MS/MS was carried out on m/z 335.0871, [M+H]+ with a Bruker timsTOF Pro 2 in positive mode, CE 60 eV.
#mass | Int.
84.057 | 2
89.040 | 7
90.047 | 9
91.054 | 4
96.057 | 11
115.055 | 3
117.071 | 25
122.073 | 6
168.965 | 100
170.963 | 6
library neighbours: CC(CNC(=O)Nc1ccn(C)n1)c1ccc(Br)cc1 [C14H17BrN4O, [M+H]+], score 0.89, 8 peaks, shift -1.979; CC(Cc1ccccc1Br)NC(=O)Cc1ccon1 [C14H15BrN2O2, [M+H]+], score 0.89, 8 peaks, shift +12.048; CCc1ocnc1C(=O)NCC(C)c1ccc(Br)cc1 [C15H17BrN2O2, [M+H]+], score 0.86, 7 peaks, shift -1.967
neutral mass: 334.0793
formula: C15H19BrN4
fragments: 168.965 C7H6Br+; 117.071 C9H9+; 96.057 C4H6N3+
smiles: c12ncnn1CC(NC(C)Cc1ccc(Br)cc1)CC2
